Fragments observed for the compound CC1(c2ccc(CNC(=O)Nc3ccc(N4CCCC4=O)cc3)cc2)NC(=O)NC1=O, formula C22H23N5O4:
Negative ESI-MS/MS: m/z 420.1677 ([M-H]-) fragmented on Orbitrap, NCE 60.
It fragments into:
(41.9981; 100) (132.0813; 10) (175.0870; 61) (218.0929; 35)
